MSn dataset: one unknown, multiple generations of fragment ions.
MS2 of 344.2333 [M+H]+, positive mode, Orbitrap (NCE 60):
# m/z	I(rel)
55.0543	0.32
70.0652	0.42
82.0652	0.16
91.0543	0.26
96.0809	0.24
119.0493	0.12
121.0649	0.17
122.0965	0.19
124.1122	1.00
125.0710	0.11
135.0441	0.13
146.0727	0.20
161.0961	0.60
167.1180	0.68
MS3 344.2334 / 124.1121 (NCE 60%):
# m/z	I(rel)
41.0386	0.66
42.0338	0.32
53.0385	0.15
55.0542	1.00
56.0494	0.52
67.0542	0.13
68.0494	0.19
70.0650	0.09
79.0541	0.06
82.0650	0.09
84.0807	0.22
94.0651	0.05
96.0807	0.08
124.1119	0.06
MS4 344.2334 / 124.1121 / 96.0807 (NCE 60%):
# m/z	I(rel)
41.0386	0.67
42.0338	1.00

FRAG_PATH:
C20H30N3O2+, minus C12H16N2O2 gives C8H14N+, minus C2H4 gives C6H10N+
FORMULA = C20H29N3O2
SMILES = COc1ccc(C2CCN(C(=O)NC3CCN(C4CC4)CC3)C2)cc1
